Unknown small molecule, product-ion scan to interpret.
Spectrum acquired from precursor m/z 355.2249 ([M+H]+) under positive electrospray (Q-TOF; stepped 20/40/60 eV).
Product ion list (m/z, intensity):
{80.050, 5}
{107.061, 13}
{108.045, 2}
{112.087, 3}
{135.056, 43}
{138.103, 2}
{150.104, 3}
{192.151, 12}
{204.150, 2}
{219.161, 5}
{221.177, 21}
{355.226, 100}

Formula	C19H26N6O
Name	5-[(3R,4R)-3-cyclopropyl-4-[3-(propan-2-yl)-1H-1,2,4-triazol-5-yl]pyrrolidine-1-carbonyl]-4-ethylpyrimidine
Smiles	CCc1ncncc1C(=O)N1CC(c2nc(C(C)C)n[nH]2)C(C2CC2)C1
